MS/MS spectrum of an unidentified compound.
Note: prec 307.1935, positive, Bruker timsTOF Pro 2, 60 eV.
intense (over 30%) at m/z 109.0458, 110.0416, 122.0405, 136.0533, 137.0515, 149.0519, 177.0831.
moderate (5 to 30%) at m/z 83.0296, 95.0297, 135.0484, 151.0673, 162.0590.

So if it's [M+H]+, the molecule itself is 307.1935 - 1.0073 = 306.1862 Da.
Of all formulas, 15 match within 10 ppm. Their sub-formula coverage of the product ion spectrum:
C13H24F2N4O2 -1.7 ppm, 25%
C16H23FN4O +2.1 ppm, 82%
C14H28FN2O2P -3.3 ppm, 25%
C9H20F2N10 +7.1 ppm, 40%
C11H26N6O2S +7.9 ppm, 75%
With C16H23FN4O, the peak at m/z 109.0458 becomes C7H6F+; with C11H26N6O2S it stays unassigned.
Fragment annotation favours C16H23FN4O, with a +2.1 ppm error and RDBE of 7.
Subformula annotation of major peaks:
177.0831 C10H10FN2+, loss of C6H14N2O
162.0590 C9H7FN2+, loss of C7H17N2O
151.0673 C8H8FN2+, loss of C8H16N2O
149.0519 C8H6FN2+, loss of C8H18N2O
137.0515 C7H6FN2+, loss of C9H18N2O
109.0458 C7H6F+, loss of C9H18N4O; fluorobenzyl
Bond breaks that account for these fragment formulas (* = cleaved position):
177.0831 *Cc1nc2cc(F)ccc2n1CC
162.0590 *c1nc2cc(F)ccc2n1CC
137.0515 *c1nc2cc(F)ccc2n1*
Taken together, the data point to CCNC(=O)CN(CC)Cc1nc2cc(F)ccc2n1CC (C16H23FN4O).
